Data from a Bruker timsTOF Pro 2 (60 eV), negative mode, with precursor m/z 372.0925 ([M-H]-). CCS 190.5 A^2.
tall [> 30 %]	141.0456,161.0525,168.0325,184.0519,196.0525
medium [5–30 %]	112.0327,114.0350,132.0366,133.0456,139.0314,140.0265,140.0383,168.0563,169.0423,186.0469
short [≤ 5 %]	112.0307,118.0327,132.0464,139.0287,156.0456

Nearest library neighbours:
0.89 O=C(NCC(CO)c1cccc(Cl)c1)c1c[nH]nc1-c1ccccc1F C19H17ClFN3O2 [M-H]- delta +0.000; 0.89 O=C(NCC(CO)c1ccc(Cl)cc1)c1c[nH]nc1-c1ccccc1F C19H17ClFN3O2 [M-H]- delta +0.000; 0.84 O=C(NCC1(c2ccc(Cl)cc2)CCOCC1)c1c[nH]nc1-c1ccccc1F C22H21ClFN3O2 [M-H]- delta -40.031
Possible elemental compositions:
C19H17ClFN3O2 (+1.2 ppm), C9H15ClF3N9O2 (+2.3 ppm), C10H18F2N5O6P (+9.4 ppm); 118 CHNOPSFCl formulas within 10 ppm
What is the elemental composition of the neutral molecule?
C19H17ClFN3O2
Q: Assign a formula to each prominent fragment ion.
184.0519 C10H6N3O-, 161.0525 C9H6FN2-, 141.0456 C9H5N2-
Putative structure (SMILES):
COC(CNC(=O)c1c[nH]nc1-c1ccccc1F)c1cccc(Cl)c1
Identified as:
N-[2-(3-chlorophenyl)-2-methoxyethyl]-3-(2-fluorophenyl)-1H-pyrazole-4-carboxamide
